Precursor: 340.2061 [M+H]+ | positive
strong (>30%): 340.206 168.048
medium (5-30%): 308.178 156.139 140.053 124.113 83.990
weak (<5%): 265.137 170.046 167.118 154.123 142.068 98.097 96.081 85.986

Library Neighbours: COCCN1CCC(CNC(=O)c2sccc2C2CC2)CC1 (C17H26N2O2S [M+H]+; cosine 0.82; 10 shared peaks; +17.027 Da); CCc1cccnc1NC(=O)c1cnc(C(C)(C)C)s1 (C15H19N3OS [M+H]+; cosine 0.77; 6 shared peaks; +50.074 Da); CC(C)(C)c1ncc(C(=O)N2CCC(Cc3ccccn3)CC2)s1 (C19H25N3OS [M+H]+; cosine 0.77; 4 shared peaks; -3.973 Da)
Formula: C17H29N3O2S
Rdbe: 5
Smiles: COCCN1CCC(CNC(=O)c2cnc(C(C)(C)C)s2)CC1
Instrument: Bruker timsTOF Pro 2
Collision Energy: 20/40/60 eV combined
Ccs: 188.9
